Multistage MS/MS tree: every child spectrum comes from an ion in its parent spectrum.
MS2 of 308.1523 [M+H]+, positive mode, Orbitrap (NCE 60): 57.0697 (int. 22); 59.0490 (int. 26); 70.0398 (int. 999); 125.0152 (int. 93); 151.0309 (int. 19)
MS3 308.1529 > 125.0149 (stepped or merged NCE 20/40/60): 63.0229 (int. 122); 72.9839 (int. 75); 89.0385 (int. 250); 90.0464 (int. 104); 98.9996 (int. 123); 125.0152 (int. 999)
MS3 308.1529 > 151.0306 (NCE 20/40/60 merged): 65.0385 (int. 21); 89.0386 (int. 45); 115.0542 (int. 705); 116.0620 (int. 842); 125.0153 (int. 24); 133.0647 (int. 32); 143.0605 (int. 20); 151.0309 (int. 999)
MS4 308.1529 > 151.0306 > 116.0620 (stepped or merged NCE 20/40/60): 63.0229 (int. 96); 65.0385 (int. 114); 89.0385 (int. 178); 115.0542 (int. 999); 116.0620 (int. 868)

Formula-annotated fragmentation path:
C16H23ClN3O+ -(C9H17N3O)-> C7H6Cl+
C16H23ClN3O+ -(C7H15N3O)-> C9H8Cl+ -(Cl)-> C9H8+
Question: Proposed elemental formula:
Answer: C16H22ClN3O
Question: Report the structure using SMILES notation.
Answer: CC(C)(C)C(O)(CCc1ccc(Cl)cc1)Cn1cncn1
Question: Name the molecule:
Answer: Tebuconazole
